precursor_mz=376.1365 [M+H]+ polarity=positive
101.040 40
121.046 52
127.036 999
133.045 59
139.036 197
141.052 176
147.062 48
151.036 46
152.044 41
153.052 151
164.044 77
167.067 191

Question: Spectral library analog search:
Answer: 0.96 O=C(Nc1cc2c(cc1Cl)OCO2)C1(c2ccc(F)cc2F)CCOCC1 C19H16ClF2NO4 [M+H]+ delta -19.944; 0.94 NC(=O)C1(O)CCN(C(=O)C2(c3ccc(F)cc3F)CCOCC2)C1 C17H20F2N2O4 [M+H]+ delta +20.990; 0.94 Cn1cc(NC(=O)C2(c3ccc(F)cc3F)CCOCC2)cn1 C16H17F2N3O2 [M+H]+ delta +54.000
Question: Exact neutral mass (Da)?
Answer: 375.1282
Question: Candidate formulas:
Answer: C15H17N7O5 (+0.3 ppm), C20H19F2NO4 (+2.7 ppm), C12H24ClF2N5O2S (-4.0 ppm), C12H23F2N3O6S (+4.4 ppm), C10H20ClF6N5O (+8.4 ppm); 102 CHNOPSFCl formulas within 10 ppm
Question: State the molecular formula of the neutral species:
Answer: C20H19F2NO4
Question: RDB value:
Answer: 11
Question: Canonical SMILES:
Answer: O=C(Nc1cccc2c1OCCO2)C1(c2ccc(F)cc2F)CCOCC1
Question: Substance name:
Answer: 4-(2,4-difluorophenyl)-N-(2,3-dihydro-1,4-benzodioxin-5-yl)oxane-4-carboxamide
Question: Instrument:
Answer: Bruker timsTOF Pro 2
Question: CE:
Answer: 60 eV
Question: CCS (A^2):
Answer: 178.6
